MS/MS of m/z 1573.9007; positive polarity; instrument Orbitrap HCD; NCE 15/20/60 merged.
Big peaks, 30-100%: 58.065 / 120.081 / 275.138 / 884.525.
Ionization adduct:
[M+H]+
From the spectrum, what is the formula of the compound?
C77H120N16O19
Product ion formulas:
275.138 C15H19N2O3+, 120.081 C8H10N+
NP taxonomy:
Amino acids and Peptides; Oligopeptides; Linear peptides
Substructures:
amide, alcohol, benzene ring, pyrrolidine
Name:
Emerimicin IV
Proposed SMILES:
CCC(C)(NC(=O)C(CCC(N)=O)NC(=O)C1CC(O)CN1C(=O)C(C)(C)NC(=O)C(C)(C)NC(=O)C(CC(C)C)NC(=O)CNC(=O)C(NC(=O)C(C)(C)NC(=O)C(C)(C)NC(=O)C(C)(C)NC(=O)C(Cc1ccccc1)NC(C)=O)C(C)C)C(=O)N1CC(O)CC1C(=O)NC(C)(C)C(=O)NC(CO)Cc1ccccc1
Q: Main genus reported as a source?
Emericellopsis
